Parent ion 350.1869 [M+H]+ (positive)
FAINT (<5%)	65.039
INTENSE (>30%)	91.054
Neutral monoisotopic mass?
349.1790
Composition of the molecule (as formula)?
C21H23N3O2
Determine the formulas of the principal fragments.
91.054 C7H7+
Groups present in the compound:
amide, alcohol, benzene ring, pyrazole
SMILES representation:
CCN(CCO)C(=O)c1cn(Cc2ccccc2)nc1-c1ccccc1
Instrument:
Bruker timsTOF Pro 2
Energy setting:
60 eV
Collision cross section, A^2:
187.3
